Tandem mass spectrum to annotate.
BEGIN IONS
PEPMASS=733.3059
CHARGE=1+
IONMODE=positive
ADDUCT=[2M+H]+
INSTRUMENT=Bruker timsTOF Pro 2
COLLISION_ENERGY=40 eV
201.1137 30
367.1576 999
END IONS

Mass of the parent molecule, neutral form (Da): 366.1492
Which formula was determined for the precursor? C40H39F2N8O4+
Anyone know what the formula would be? C20H19FN4O2
List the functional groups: amide, methoxy, benzene ring, aryl fluoride
What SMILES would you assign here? COc1ccc(F)cc1CC(=O)Nc1cccc(-c2nc(C3CC3)n[nH]2)c1
